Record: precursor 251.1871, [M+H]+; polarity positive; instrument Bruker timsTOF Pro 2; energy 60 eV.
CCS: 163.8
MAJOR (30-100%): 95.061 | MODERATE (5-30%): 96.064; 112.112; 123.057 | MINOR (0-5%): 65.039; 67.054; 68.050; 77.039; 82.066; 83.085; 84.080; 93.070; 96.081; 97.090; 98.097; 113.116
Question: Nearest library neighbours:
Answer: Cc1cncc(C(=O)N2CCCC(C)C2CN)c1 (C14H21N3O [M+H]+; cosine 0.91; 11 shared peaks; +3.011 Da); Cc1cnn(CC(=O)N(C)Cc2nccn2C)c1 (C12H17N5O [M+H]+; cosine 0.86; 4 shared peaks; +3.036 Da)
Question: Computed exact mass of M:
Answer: 250.1794
Question: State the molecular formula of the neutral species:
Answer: C13H22N4O
Question: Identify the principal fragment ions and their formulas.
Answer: 123.057 C6H7N2O+, 112.112 C7H14N+, 95.061 C5H7N2+, 67.054 C5H7+
Question: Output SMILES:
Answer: CC1CCCN(C(=O)Cc2cnn(C)c2)C1CN
